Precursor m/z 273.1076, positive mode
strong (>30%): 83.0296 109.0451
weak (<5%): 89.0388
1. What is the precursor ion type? [M+H]+
2. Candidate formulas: C12H17FN2O2S (+3.1 ppm), C12H20N2OS2 (-5.1 ppm), C12H12N6O2 (-6.8 ppm); 29 CHNOPSFCl formulas within 10 ppm
3. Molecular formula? C12H17FN2O2S
4. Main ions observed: 109.0451 C7H6F+, 89.0388 C7H5+
5. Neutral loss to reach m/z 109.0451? C5H12N2O2S
6. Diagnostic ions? 109.0451 = fluorobenzyl
7. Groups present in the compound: secondary amine, sulfonamide, benzene ring, piperazine, aryl fluoride
8. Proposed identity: 1-[(4-fluorophenyl)methanesulfonyl]-3-methylpiperazine
9. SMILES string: CC1CN(S(=O)(=O)Cc2ccc(F)cc2)CCN1
10. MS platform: Bruker timsTOF Pro 2
11. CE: 60 eV
12. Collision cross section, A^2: 160.2
